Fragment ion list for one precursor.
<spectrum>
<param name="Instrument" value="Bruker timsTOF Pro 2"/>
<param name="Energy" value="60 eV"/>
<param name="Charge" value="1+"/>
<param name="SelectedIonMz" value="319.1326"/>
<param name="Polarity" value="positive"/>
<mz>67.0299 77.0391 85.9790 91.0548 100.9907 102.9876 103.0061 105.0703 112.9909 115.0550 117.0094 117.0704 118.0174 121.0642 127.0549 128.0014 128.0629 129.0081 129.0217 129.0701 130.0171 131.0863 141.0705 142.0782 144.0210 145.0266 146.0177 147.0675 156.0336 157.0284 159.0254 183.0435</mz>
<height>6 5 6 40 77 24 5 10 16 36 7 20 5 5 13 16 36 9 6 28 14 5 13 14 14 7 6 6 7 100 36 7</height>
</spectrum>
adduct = [M+H]+
neutral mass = 318.1247
precursor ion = C16H20ClN4O+
fragments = 157.0284 C5H6ClN4+; 129.0701 C10H9+; 128.0629 C10H8+; 115.0550 C9H7+; 91.0548 C7H7+
diagnostic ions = 91.0548 = benzyl/tropylium
formula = C16H19ClN4O
rdbe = 9
groups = alcohol; aniline nitrogen; benzene ring; piperidine; pyrimidine; aryl chloride
smiles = n1cnc(N)c(Cl)c1N1CCC(c2ccccc2CO)CC1
